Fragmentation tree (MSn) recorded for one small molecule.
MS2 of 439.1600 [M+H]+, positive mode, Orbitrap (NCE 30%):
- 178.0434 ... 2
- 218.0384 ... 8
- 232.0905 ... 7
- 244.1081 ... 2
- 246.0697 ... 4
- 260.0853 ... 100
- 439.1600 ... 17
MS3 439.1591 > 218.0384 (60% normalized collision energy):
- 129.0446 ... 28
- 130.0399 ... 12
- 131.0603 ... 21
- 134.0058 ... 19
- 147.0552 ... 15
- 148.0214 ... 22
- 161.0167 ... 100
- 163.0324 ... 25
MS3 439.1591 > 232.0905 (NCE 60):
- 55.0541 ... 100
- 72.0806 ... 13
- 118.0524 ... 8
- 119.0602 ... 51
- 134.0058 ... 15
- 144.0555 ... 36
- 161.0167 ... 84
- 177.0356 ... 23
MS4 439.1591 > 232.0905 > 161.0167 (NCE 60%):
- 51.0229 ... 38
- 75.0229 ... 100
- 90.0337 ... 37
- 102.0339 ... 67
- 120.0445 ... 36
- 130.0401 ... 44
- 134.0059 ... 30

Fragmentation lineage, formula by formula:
C23H24FN4O2S+ -(C13H16FNO)-> C10H8N3OS+
C23H24FN4O2S+ -(C11H10FNO2)-> C12H14N3S+
{"formula": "C23H23FN4O2S", "smiles": "CCC(SC1=Nc2ccccc2C2=NC(C(C)C)C(=O)N12)C(=O)Nc1ccc(F)cc1"}
